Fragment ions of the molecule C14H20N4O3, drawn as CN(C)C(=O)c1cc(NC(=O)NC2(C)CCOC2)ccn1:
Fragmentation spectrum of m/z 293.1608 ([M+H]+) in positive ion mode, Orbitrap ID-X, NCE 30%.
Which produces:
```
111.0553 ... 8 = C5H7N2O+
139.0503 ... 18
166.0975 ... 100 = C8H12N3O+
192.0768 ... 31 = C9H10N3O2+
293.1610 ... 4 = C14H21N4O3+
```
